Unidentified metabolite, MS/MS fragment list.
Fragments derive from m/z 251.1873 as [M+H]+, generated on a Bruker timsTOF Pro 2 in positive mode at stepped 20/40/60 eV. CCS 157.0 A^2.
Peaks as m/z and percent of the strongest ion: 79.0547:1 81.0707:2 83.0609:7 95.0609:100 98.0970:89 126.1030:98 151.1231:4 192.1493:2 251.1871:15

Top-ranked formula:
C13H22N4O
SMILES:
CN(Cc1nccn1C)C(=O)C1CCCCCN1
What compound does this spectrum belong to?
N-methyl-N-[(1-methyl-1H-imidazol-2-yl)methyl]azepane-2-carboxamide
